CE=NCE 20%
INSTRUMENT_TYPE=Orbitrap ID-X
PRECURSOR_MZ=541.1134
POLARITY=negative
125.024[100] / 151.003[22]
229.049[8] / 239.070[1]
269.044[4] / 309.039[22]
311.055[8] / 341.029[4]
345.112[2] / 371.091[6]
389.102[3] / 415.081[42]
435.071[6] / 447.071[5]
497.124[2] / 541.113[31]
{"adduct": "[M-H]-", "neutral_mass": "542.1213", "formula": "C30H22O10", "smiles": "O=C1c2c(O)cc(O)cc2OC(c2ccc(O)cc2)C1C1C(=O)c2c(O)cc(O)cc2OC1c1ccc(O)cc1", "reported_from": "Stellera chamaejasme, Wikstroemia sikokiana and others"}
